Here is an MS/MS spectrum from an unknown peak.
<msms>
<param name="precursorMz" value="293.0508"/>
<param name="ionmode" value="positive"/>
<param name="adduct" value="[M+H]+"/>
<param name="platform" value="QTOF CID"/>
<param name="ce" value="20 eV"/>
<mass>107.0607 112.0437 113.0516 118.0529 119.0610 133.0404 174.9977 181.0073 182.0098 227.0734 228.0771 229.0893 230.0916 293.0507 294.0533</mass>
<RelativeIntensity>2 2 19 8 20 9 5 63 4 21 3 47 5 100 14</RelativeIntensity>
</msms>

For [M+H]+ the neutral molecule weighs 293.0508 - 1.0073 = 292.0435.
formula_candidates=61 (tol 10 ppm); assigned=C12H9FN4O2S; error=+1.7 ppm; rdbe=10
Assign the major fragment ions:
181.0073 C7H5N2O2S+, loss of C5H5FN2
174.9977 C5H4FN2O2S+, loss of C7H6N2
118.0529 C7H6N2+, loss of C5H4FN2O2S
113.0516 C5H6FN2+, loss of C7H4N2O2S
Which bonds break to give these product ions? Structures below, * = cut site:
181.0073 *S(=O)(=O)c1c[nH]c2ncccc12
174.9977 *S(=O)(=O)Nc1ccc(F)cn1
118.0529 *c1c[nH]c2ncccc12
113.0516 *Nc1ccc(F)cn1
Taken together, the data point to c1(S(=O)(=O)Nc2ccc(F)cn2)c[nH]c2ncccc12 (C12H9FN4O2S).
